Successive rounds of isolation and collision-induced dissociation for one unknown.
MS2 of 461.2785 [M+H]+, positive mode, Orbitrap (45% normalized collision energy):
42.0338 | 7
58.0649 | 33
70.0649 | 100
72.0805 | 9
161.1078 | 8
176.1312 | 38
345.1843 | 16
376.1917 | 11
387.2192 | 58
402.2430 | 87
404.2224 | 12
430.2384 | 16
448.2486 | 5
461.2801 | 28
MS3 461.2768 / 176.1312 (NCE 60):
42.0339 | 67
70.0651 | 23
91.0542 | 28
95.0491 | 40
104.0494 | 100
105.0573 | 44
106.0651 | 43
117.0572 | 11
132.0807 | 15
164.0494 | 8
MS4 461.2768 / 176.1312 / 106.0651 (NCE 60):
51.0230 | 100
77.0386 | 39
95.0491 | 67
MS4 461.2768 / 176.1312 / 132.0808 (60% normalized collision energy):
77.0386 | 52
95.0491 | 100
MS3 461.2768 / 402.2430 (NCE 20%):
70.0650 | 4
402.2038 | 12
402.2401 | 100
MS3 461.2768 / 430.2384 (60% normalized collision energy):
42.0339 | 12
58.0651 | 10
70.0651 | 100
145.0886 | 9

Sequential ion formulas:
C25H33N8O+, minus C14H17N6O gives C11H16N2+, minus C4H8N gives C7H8N+
C25H33N8O+, minus C14H17N6O gives C11H16N2+, minus C2H6N gives C9H10N+
C25H33N8O+, minus C2H5NO gives C23H28N7+
- Formula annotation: C25H32N8O
- Candidate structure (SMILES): CNC(=O)c1nn(C)c2c1C(C)(C)Cc1cnc(Nc3ccc(N4CCN(C)CC4)cc3)nc1-2
- Name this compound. Milciclib
